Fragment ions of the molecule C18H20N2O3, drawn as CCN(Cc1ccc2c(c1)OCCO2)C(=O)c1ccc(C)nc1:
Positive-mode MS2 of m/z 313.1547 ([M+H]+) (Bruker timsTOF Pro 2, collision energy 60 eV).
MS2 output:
dominant [above 30% of base peak]: 77.039 [C6H5+] / 92.050 [C6H6N+] / 93.058 [C6H7N+] / 94.066 [C6H8N+] / 105.034 [C7H5O+] / 121.068 / 122.061 [C7H8NO+] / 123.045 [C7H7O2+] / 149.061 [C9H9O2+]
intermediate [5-30%]: 91.055 [C7H7+] / 93.071 [C7H9+] / 103.055 [C8H7+] / 120.045 [C7H6NO+] / 131.050 [C9H7O+] / 136.077 [C8H10NO+] / 148.064 [C8H8N2O+]
